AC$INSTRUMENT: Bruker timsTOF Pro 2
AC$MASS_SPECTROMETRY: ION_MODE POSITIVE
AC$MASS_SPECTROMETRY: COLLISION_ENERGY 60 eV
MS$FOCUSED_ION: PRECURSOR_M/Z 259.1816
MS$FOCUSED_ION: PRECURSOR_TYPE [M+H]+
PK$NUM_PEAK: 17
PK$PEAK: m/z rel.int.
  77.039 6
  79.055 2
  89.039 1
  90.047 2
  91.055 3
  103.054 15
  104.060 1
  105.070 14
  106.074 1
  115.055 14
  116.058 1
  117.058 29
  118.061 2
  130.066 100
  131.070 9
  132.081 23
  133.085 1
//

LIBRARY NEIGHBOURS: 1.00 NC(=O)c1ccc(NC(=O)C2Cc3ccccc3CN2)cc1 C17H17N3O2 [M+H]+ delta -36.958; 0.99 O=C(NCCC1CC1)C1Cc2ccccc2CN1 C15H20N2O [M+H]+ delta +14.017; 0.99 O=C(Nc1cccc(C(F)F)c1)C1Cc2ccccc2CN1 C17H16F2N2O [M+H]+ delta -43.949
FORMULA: C16H22N2O
SMILES: N1Cc2ccccc2CC1C(=O)NC(C)CC1CC1
